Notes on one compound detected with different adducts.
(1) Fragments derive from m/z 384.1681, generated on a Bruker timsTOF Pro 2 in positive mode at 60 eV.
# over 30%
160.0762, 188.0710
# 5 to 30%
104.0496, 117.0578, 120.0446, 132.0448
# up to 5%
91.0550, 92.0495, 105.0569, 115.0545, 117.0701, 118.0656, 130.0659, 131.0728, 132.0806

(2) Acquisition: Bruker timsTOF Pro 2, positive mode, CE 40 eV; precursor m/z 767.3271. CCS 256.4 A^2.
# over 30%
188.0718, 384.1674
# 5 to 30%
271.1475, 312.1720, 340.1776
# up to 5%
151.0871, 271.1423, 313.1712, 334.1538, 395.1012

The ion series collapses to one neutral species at 383.1608 from 384.1681 as [M+H]+, 383.1599 from 767.3271 as [2M+H]+.
formula	C19H21N5O4
fragments	from the [M+H]+ precursor, 188.0710 C11H10NO2+; 160.0762 C10H10NO+; 132.0448 C8H6NO+; 120.0446 C7H6NO+; 117.0578 C8H7N+
smiles	O=C(O)c1cn(C2CCCN(C(=O)c3ccc(N4CCCC4=O)cc3)C2)nn1
